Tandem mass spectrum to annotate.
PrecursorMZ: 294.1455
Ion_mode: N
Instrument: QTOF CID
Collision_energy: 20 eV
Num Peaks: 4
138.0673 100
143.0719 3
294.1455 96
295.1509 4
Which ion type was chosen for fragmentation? [M-H]-
What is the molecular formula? C14H21N3O4
In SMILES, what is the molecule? COc1cc(C)nc(NCC(C(=O)O)C2CCOCC2)n1
